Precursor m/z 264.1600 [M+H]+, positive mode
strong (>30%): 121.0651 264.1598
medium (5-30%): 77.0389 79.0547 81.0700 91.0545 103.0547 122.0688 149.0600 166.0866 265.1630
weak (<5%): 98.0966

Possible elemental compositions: C12H22FNO4 (-2.1 ppm), C15H21NO3 (+2.2 ppm), C13H23F2NS (+3.0 ppm), C10H22ClN5O (+5.5 ppm); 8 CHNOPSFCl formulas within 10 ppm
Best-fit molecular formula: C15H21NO3
What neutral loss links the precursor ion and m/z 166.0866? C6H10O
Assigned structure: Cc1ccc(CC(=O)NC2CCC(O)CC2)cc1O
Which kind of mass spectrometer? Bruker timsTOF Pro 2
Collision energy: stepped 20/40/60 eV
Collision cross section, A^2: 167.8
